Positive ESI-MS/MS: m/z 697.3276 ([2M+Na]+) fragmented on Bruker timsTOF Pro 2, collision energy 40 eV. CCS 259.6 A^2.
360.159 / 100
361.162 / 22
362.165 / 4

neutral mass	337.1689
formula	C18H24FNO4
fragments	360.159 C18H24FNNaO4+
